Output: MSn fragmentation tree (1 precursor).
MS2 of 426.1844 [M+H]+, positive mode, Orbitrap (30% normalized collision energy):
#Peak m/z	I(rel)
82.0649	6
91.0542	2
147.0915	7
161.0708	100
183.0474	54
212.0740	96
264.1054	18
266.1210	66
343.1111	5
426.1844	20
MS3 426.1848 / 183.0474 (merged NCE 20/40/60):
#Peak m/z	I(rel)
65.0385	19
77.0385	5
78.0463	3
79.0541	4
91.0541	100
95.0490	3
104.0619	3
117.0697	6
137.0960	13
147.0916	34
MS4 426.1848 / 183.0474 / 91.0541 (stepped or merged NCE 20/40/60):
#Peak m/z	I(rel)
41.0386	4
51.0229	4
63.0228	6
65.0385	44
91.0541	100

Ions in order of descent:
C23H28N3O3S+, minus C14H17N3O gives C9H11O2S+, minus C2H4O2S gives C7H7+
formula	C23H27N3O3S
smiles	CCCc1ccc(S(=O)(=O)N2CCC(n3cnc4c(C)cccc4c3=O)CC2)cc1
name	8-METHYL-3-[1-(4-PROPYLBENZENESULFONYL)PIPERIDIN-4-YL]-3,4-DIHYDROQUINAZOLIN-4-ONE
